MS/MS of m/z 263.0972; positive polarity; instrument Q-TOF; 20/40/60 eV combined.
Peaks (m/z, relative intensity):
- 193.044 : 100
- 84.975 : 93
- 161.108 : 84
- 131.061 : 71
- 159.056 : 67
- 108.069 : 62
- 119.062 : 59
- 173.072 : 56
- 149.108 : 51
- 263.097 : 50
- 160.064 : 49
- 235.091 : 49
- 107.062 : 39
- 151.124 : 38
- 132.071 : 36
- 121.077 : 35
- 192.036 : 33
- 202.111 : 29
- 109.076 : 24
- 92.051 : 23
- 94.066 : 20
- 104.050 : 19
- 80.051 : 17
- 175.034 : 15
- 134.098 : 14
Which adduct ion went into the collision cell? [M+H]+. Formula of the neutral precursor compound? C12H14N4OS. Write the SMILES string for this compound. CCCNc1ccccc1NC(=O)c1csnn1. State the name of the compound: N-[2-(propylamino)phenyl]-1,2,3-thiadiazole-4-carboxamide.
